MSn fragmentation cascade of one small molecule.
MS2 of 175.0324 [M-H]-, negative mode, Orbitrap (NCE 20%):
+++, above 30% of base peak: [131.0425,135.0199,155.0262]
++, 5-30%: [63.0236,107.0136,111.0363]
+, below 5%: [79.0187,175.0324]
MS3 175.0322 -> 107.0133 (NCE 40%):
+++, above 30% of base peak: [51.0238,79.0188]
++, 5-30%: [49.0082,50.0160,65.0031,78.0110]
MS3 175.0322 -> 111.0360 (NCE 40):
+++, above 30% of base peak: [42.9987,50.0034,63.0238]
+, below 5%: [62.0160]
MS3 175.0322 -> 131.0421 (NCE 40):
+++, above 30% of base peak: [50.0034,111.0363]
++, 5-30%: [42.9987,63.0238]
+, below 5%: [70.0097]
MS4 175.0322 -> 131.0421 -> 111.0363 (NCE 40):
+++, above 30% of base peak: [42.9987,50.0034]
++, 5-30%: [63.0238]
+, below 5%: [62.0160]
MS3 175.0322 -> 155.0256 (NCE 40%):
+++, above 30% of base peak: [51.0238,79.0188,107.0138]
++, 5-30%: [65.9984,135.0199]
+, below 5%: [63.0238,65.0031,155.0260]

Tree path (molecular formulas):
C6H5F2N2O2- -(CHFO2)-> C5H4FN2-
C6H5F2N2O2- -(CO2)-> C5H5F2N2- -(FH)-> C5H4FN2-
C6H5F2N2O2- -(FH)-> C6H4FN2O2-
FORMULA	C6H6F2N2O2
SMILES	Cc1[nH]nc(C(F)F)c1C(=O)O
